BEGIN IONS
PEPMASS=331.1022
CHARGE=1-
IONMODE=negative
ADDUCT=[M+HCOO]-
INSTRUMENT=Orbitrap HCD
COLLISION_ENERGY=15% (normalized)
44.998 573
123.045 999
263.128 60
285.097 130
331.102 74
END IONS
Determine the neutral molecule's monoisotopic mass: 286.1053
Possible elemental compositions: C14H19FO3S (+0.4 ppm), C15H12F2N4 (+3.5 ppm), C13H18O7 (-4.4 ppm); 19 CHNOPSFCl formulas within 5 ppm
Determine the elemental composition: C13H18O7
Identify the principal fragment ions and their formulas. 285.097 C13H17O7-, 123.045 C7H7O2-, 44.998 CHO2-
What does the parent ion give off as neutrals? CH2O2 (formic acid from the adduct) to 285.097
Chemical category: Carbohydrates and carbohydrate conjugates
Biosynthetic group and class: Shikimates and Phenylpropanoids; Phenolic acids (C6-C1); Simple phenolic acids
Molecular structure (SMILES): OCc1ccccc1OC1OC(CO)C(O)C(O)C1O
Name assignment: salicin
Where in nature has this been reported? Salix alba, Salix myrsinifolia, among others
